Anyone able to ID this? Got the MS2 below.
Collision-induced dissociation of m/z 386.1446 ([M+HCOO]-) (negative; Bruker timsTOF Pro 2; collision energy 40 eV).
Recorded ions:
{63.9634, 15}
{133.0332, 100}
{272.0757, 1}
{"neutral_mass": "341.1461", "precursor_ion": "C18H25FNO5S-", "fragments": "133.0332 C5H9O2S-; 63.9634 O2S-", "formula": "C17H24FNO3S", "groups": "amide; sulfone; benzene ring; aryl fluoride", "smiles": "CC(C)(NC(=O)CCS(=O)(=O)C1CCCC1)c1cccc(F)c1"}
